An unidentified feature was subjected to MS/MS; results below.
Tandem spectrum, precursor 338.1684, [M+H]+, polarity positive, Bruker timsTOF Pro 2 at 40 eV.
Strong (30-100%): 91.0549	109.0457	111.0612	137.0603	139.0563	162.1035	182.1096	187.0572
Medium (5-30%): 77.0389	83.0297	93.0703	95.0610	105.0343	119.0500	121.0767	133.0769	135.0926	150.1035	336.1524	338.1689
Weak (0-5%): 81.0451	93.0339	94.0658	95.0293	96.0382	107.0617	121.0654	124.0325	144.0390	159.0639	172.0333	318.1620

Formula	C17H21F2N3O2
Smiles	COc1cccc(CN2CCC(c3ccn[nH]3)CC2)c1OC(F)F
